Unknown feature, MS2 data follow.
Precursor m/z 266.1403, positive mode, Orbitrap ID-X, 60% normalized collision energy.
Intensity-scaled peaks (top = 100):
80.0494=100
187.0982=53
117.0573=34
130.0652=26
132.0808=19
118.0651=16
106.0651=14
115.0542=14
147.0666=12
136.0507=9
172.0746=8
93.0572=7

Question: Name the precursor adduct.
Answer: [M+H]+
Question: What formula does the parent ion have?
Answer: C15H16N5+
Question: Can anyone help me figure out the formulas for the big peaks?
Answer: 187.0982 C10H11N4+; 117.0573 C8H7N+; 80.0494 C5H6N+
Question: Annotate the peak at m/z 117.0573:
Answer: C8H7N+
Question: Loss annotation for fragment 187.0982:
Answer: C5H5N
Question: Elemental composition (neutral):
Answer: C15H15N5
Question: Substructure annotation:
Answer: aniline nitrogen, nitrile, pyridine, pyrrolidine, pyrimidine
Question: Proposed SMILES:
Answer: C1(c2cccnc2)CCCN1c1nc(C)cc(C#N)n1
